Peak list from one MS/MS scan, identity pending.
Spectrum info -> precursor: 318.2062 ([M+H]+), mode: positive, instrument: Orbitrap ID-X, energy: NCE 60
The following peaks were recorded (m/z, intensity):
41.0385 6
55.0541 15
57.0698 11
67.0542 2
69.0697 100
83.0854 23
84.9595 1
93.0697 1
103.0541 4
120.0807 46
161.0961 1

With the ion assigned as [M+H]+, the free molecule has mass 318.2062 - 1.0073 = 317.1989.
9 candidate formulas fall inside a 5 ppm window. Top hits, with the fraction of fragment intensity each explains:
C17H29F2NS +0.1 ppm, 97%
C19H27NO3 -0.5 ppm, 99%
C12H27N7OS -2.7 ppm, 97%
Fragment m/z 161.0961 (C11H13O+) is derivable from C19H27NO3 only; C17H29F2NS lacks the atoms for it.
Highest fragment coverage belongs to C19H27NO3, which deviates by -0.5 ppm and has RDBE 7.
Fragment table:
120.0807 C8H10N+, loss of C11H18O3; phenylalanine immonium
103.0541 C8H7+, loss of C11H21NO3
83.0854 C6H11+, loss of C13H17NO3
69.0697 C5H9+, loss of C14H19NO3
57.0698 C4H9+, loss of C15H19NO3; butyl cation
55.0541 C4H7+, loss of C15H21NO3
41.0385 C3H5+, loss of C16H23NO3
Thus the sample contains nateglinide (C19H27NO3), drawn as C1CC(C(=O)NC(Cc2ccccc2)C(=O)O)CCC1C(C)C.
